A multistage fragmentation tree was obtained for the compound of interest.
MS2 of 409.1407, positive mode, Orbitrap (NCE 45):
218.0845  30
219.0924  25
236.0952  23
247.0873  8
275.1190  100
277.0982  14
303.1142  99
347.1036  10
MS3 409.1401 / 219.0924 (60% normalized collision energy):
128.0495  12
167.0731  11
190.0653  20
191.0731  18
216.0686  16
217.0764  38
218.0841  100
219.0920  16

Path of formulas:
C22H21N2O6+, minus C7H10O6 gives C15H11N2+
Give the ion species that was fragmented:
[M+H]+
What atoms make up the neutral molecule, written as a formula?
C22H20N2O6
Report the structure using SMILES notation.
CCC1(O)C(=O)OCc2c1cc1n(c2=O)C(OCCO)c2cc3ccccc3nc2-1
